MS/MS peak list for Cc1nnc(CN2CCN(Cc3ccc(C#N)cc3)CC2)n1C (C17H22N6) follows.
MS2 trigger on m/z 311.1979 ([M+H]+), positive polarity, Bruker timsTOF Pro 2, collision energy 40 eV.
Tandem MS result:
214.134 77 C13H16N3+
199.111 2 C12H13N3+
185.108 8 C12H13N2+
183.091 4 C12H11N2+
171.092 95 C11H11N2+
169.076 3 C11H9N2+
157.076 4 C10H9N2+
142.065 3 C10H8N+
130.066 6 C9H8N+
116.050 100 C8H6N+
98.084 36 C5H10N2+
97.076 4 C5H9N2+
89.039 3 C7H5+
83.061 2 C4H7N2+
70.066 38 C4H8N+
